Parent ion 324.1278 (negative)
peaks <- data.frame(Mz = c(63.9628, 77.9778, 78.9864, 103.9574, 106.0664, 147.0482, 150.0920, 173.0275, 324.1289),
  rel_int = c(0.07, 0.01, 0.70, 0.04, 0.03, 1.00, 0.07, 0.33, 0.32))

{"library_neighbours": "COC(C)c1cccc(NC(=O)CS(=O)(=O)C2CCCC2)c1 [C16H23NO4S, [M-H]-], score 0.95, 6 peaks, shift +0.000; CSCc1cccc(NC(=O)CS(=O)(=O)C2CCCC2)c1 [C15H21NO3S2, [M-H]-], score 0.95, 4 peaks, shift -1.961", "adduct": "[M-H]-", "formula": "C16H23NO4S", "fragments": "173.0275 C7H9O3S-, 150.0920 C9H12NO-, 147.0482 C6H11O2S-, 103.9574 C2O3S-, 78.9864 CH3O2S-, 63.9628 O2S-", "rdbe": "6", "smiles": "O=C(CS(=O)(=O)C1CCCC1)Nc1cccc(COCC)c1", "instrument": "Bruker timsTOF Pro 2", "collision_energy": "20/40/60 eV combined", "ccs": "182.2"}
